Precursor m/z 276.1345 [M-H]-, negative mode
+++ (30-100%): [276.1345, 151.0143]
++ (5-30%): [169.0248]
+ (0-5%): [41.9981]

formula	C14H19N3O3
groups	amide, pyrrolidine, pyrimidine
smiles	CC1(C)CC2CN(C(=O)Cc3cc(=O)[nH]c(=O)[nH]3)CC21
instrument	Orbitrap ID-X
collision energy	NCE 20%
